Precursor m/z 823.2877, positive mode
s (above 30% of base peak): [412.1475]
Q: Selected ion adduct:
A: [2M+H]+
Q: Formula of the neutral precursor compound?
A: C19H20F3N3O4
Q: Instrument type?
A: Bruker timsTOF Pro 2
Q: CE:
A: 20 eV
Q: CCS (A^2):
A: 261.7
